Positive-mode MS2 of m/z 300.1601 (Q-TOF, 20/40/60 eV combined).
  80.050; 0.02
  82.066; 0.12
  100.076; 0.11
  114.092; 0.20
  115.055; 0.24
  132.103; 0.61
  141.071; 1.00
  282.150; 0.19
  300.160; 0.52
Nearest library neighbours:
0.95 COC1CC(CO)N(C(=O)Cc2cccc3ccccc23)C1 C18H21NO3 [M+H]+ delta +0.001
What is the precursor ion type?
[M+H]+
Candidate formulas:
C12H27Cl2N3O (-1.0 ppm), C18H21NO3 (+2.3 ppm), C13H22ClN5O (+5.1 ppm), C11H18FN7O2 (+7.4 ppm), C13H19F2N5O (-9.8 ppm); 25 CHNOPSFCl formulas within 10 ppm
Chemical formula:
C18H21NO3
Proposed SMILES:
COC1CC(CO)N(C(=O)Cc2ccc3ccccc3c2)C1
